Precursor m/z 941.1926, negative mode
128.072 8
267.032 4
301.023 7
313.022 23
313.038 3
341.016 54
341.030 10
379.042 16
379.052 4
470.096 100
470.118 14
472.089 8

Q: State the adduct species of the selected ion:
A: [2M-H]-
Q: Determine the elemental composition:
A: C23H22ClN3O4S
Q: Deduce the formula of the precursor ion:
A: C46H43Cl2N6O8S2-
Q: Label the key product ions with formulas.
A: 128.072 C6H10NO2-
Q: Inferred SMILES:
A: O=C(O)C1CCN(C(=O)CSc2nc3cc(Cl)ccc3c(=O)n2Cc2ccccc2)CC1
Q: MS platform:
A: Bruker timsTOF Pro 2
Q: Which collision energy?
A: 20/40/60 eV combined
Q: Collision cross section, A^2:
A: 287.7
